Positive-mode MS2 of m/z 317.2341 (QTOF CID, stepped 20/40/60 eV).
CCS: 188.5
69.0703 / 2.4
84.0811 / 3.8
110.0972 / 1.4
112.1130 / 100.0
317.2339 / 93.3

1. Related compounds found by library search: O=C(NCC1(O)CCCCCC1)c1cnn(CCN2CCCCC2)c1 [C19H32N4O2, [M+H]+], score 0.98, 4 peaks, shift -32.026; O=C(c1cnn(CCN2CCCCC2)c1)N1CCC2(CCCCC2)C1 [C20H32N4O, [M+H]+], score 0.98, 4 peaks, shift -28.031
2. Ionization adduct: [M+H]+
3. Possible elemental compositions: C18H28N4O (+1.6 ppm), C8H26F2N10O (+2.9 ppm), C16H33N2O2P (-3.6 ppm), C17H33ClN2O (-4.2 ppm), C11H25FN10 (+6.5 ppm); 10 CHNOPSFCl formulas within 10 ppm
4. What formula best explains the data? C18H28N4O
5. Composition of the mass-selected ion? C18H29N4O+
6. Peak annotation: 112.1130 C7H14N+, 84.0811 C5H10N+
7. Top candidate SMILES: O=C(c1cnn(CCN2CCCCC2)c1)N1CC2CCCC2C1
8. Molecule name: 1-[2-(4-{octahydrocyclopenta[c]pyrrole-2-carbonyl}-1H-pyrazol-1-yl)ethyl]piperidine
